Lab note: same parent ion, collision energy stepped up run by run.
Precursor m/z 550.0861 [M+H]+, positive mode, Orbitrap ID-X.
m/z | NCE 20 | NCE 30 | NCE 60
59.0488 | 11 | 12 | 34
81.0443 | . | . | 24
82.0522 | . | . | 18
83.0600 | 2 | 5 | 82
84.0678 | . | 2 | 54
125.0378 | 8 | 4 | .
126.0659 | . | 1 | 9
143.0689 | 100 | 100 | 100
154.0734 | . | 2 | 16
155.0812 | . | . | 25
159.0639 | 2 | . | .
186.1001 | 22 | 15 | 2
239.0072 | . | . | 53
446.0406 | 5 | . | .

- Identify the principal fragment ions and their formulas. 239.0072 C12H6ClF2O+, 186.1001 C8H14N2O3+, 155.0812 C7H11N2O2+, 143.0689 C5H9N3O2+, 84.0678 C4H8N2+, 83.0600 C4H7N2+, 82.0522 C4H6N2+, 81.0443 C4H5N2+
- Which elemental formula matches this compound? C21H22ClF2N3O8S
- SMILES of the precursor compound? COCCOC(=O)N1CCN(S(=O)(=O)c2cc(F)c(Oc3ccc(Cl)cc3)c(F)c2)C(C(=O)NO)C1
